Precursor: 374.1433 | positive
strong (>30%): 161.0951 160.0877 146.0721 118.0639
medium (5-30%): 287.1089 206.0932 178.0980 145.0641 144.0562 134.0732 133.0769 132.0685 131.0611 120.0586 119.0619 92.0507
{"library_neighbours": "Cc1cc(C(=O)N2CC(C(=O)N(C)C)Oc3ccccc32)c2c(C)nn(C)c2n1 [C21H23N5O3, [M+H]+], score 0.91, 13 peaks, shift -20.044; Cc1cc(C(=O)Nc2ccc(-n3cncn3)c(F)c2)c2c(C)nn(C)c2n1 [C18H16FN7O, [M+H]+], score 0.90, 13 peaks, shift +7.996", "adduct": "[M+H]+", "formula": "C18H17F2N5O2", "fragments": "287.1089 C15H13F2N4+", "smiles": "CC(=O)Nc1cc(F)c(F)cc1NC(=O)c1cc(C)nc2c1c(C)nn2C", "name": "N-(2-acetamido-4,5-difluorophenyl)-1,3,6-trimethyl-1H-pyrazolo[3,4-b]pyridine-4-carboxamide", "instrument": "Bruker timsTOF Pro 2", "collision_energy": "60 eV", "ccs": "189.8"}
